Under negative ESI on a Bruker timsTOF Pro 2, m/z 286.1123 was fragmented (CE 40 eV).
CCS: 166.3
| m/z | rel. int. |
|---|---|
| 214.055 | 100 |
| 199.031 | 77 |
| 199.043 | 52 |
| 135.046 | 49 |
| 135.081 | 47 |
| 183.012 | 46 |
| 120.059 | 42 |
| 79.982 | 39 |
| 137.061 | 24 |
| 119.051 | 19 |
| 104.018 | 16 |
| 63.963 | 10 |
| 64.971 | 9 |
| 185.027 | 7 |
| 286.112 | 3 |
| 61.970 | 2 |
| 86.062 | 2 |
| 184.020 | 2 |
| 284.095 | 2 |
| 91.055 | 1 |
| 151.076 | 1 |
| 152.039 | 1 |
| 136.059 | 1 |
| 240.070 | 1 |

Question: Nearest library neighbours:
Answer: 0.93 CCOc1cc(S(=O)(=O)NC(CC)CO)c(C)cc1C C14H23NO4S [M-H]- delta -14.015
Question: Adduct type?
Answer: [M-H]-
Question: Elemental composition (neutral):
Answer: C13H21NO4S
Question: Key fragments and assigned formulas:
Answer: 214.055 C9H12NO3S-, 199.043 C9H11O3S-, 199.031 C8H9NO3S-
Question: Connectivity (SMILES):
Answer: CCC(CO)NS(=O)(=O)c1cc(OC)c(C)cc1C
